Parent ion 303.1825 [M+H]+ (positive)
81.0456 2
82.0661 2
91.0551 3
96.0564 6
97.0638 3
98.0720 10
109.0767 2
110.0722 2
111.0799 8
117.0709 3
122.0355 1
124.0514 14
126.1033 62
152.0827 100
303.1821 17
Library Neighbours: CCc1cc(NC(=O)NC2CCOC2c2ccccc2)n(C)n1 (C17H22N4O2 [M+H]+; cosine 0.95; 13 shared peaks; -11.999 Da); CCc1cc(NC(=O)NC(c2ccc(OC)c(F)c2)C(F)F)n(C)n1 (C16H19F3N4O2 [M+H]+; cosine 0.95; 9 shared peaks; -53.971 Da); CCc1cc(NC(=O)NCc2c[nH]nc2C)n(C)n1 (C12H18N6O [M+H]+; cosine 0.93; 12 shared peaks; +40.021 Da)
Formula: C16H22N4O2
Fragments: 152.0827 C7H10N3O+, 126.1033 C6H12N3+, 124.0514 C5H6N3O+, 98.0720 C4H8N3+, 96.0564 C4H6N3+
Smiles: CCc1cc(NC(=O)NC(CO)Cc2ccccc2)n(C)n1
Instrument: Bruker timsTOF Pro 2
Collision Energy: 20/40/60 eV combined
Ccs: 176.2
